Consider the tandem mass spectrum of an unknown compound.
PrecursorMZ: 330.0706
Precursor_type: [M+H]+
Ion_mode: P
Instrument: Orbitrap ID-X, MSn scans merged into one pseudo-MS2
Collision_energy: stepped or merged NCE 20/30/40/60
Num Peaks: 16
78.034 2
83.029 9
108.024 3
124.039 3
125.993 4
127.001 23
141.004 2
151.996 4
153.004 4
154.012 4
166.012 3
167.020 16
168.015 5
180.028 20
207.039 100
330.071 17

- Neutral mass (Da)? 329.0634
- Composition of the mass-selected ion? C16H13FN3O2S+
- Annotate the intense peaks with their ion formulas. 207.039 C10H8FN2S+; 180.028 C9H7FNS+; 168.015 C7H5FN2S+
- Label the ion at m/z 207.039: C10H8FN2S+
- What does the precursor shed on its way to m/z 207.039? C6H5NO2
- Write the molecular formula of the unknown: C16H12FN3O2S
- Double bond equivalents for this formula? 12
- Functional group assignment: ester; benzene ring; pyridine; thiazole; aryl fluoride
- Best-matching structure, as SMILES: n1c(N2CC(OC(=O)c3cccnc3)C2)sc2cc(F)ccc12
